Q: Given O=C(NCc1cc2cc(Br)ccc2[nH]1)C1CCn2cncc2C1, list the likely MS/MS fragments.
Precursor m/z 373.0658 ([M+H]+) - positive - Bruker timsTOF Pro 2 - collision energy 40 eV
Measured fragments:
strong (>30%): 166.098 [C8H12N3O+] 207.976 [C9H7BrN+]
medium (5-30%): 121.076 [C7H9N2+] 149.071 [C8H9N2O+] 178.098 [C9H12N3O+] 373.067 [C17H18BrN4O+]
